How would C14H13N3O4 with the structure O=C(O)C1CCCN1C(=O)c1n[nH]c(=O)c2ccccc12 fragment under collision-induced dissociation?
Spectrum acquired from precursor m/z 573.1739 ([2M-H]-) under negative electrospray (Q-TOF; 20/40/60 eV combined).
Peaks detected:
strong (>30%): 286.0835 [C14H12N3O4-]
medium (5-30%): 145.0412 [C8H5N2O-] 242.0934 [C13H12N3O2-]
weak (<5%): 199.0880
CCS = 222.8
